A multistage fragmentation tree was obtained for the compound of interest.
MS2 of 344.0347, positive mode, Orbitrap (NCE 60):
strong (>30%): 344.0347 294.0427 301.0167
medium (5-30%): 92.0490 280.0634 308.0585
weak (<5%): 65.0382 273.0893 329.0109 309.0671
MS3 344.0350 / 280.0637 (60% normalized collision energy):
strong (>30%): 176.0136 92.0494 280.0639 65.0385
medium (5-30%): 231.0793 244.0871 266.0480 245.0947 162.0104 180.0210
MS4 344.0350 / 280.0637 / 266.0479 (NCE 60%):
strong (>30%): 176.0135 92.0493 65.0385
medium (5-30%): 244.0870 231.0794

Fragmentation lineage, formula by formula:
C17H12Cl2N3O+, minus CHClO gives C16H11ClN3+, minus CH2 gives C15H9ClN3+
Question: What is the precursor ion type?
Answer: [M+H]+
Question: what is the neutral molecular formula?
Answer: C17H11Cl2N3O
Question: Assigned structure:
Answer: Cn1c(=O)c(-c2nc3ccccc3[nH]2)c(Cl)c2cc(Cl)ccc21
Question: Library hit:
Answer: 3-(1H-benzimidazol-2-yl)-4,6-dichloro-1-methyl-2(1H)-quinolinone
